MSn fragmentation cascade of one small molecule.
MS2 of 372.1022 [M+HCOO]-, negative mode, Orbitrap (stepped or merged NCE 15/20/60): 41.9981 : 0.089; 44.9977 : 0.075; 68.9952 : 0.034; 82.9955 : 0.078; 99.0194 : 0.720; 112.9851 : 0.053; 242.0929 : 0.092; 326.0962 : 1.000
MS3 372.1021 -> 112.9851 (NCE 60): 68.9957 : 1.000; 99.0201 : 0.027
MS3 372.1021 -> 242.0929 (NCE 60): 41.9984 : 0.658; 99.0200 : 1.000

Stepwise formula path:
C18H18N3O4S- -(C5H6O2S)-> C13H12N3O2-
{"formula": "C17H17N3O2S", "smiles": "O=C(CNC(=O)c1cccs1)NCCc1c[nH]c2ccccc12"}
